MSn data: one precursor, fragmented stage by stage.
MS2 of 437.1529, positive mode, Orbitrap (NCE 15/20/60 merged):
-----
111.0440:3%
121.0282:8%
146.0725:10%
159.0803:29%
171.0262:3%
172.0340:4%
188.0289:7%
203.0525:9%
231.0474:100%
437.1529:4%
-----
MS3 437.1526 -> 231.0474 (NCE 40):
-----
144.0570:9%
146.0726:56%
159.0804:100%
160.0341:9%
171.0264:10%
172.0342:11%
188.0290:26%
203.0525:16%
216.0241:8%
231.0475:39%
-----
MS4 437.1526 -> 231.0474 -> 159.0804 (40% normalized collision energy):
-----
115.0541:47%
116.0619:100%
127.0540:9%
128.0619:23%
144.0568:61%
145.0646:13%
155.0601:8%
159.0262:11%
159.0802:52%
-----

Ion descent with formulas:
C24H25N2O4S+ -(C11H14N2O2)-> C13H11O2S+ -(C2OS)-> C11H11O+
adduct: [M+H]+
formula: C24H24N2O4S
smiles: COc1ccc(-c2cc(C(=O)N3CCN(C(=O)c4cccc(O)c4)CC3)sc2C)cc1
